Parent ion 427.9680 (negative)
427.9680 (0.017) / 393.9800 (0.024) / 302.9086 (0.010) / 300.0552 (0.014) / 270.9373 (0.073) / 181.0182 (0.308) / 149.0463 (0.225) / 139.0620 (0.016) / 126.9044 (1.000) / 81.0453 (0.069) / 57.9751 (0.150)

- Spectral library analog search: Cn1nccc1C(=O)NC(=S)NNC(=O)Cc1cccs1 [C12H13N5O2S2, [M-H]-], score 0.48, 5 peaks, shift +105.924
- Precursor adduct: [M-H]-
- Exact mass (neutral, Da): 428.9756
- From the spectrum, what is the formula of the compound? C13H12IN5O2S
- Precursor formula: C13H11IN5O2S-
- Formula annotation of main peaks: 181.0182 C6H5N4OS-; 126.9044 I-; 81.0453 C4H5N2-; 57.9751 CNS-
- Canonical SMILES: N(NC(=O)c1cc(C)[nH]n1)C(=S)NC(=O)c1ccccc1I
- Instrument: Orbitrap ID-X
- Which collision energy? stepped or merged NCE 15/20/60
